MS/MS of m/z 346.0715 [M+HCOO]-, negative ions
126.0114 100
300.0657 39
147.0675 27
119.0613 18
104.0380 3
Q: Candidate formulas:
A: C6H14Cl2FN9 (-0.1 ppm), C14H12ClN5O (+0.9 ppm), C11H12F5NO3 (-1.5 ppm), C12H17ClN3O2P (-4.6 ppm), C12H16FN3OS2 (+4.7 ppm); 24 CHNOPSFCl formulas within 5 ppm
Q: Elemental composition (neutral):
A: C14H12ClN5O
Q: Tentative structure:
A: Cn1nnc2cc(NC(=O)Nc3ccc(Cl)cc3)ccc21
Q: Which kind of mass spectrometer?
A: Orbitrap ID-X, MSn scans merged into one pseudo-MS2
Q: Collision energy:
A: merged NCE 15/20/40/60
